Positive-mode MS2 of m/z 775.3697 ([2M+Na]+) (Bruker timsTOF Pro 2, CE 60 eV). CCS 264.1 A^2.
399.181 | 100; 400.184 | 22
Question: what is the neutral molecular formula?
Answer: C22H24N4O2
